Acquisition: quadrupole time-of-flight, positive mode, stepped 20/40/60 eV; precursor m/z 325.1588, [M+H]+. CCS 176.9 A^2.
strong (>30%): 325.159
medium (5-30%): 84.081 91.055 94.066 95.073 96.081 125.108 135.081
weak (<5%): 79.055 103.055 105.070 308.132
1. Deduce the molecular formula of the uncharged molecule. C16H24N2O3S
2. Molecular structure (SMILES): COc1c(C)cc(C)cc1S(=O)(=O)N1CCCC2CNCC21
3. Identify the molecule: (4aS,7aS)-1-(2-methoxy-3,5-dimethylbenzenesulfonyl)-octahydro-1H-pyrrolo[3,4-b]pyridine
